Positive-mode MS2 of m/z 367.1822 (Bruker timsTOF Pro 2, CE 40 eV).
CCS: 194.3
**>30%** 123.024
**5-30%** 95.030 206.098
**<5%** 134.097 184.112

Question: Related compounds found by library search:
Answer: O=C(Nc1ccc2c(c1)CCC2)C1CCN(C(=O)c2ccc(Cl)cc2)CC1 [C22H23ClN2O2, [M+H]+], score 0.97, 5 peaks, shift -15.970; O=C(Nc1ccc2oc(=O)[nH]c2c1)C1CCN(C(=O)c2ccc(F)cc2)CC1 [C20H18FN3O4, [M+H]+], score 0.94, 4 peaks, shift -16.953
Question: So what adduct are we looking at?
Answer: [M+H]+
Question: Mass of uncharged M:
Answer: 366.1744
Question: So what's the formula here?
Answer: C22H23FN2O2
Question: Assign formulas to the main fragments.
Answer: 206.098 C12H13FNO+; 123.024 C7H4FO+; 95.030 C6H4F+
Question: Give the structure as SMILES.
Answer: C1CC(C(=O)Nc2ccc3c(c2)CCC3)CCN1C(=O)c1ccc(F)cc1
